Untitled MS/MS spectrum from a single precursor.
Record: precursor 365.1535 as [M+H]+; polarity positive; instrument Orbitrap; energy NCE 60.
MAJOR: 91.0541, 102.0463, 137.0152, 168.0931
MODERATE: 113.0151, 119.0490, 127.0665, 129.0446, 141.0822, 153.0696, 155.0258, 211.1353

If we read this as [M+H]+, the neutral should be 365.1535 - 1.0073 = 364.1462 Da.
44 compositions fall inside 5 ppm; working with C18H22ClFN4O (-1.1 ppm; RDBE 9).
Main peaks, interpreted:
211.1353 C10H16FN4+, loss of C8H7ClO
168.0931 C8H11FN3+, loss of C10H12ClNO
137.0152 C8H6Cl+, loss of C10H17FN4O
127.0665 C6H8FN2+, loss of C12H15ClN2O
119.0490 C8H7O+, loss of C10H16ClFN4
113.0151 C6H6Cl+, loss of C12H17FN4O
91.0541 C7H7+, loss of C11H16ClFN4O; benzyl/tropylium
Annotation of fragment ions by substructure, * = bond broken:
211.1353 *N1CCN(c2ncnc(CC)c2F)CC1
137.0152 *CC(*)c1ccc(Cl)cc1
127.0665 *c1ncnc(CC)c1F
119.0490 *c1ccc(C(*)CO)cc1
Candidate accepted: CCc1ncnc(N2CCN(C(CO)c3ccc(Cl)cc3)CC2)c1F, C18H22ClFN4O.
Stereoisomers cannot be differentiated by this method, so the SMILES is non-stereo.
